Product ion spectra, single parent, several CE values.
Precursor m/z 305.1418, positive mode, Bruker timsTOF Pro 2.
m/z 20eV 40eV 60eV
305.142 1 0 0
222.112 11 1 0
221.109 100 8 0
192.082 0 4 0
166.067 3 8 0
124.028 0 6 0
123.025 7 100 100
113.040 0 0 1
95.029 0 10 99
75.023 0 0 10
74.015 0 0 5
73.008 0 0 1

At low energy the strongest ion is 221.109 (C12H14FN2O+), but at high energy 123.025 (C7H4FO+) outgrows it.
adduct: [M+H]+
fragments: 221.109 C12H14FN2O+; 123.025 C7H4FO+; 95.029 C6H4F+; 75.023 C6H3+
formula: C15H17FN4O2
smiles: Cc1noc(CN2CCN(C(=O)c3ccc(F)cc3)CC2)n1
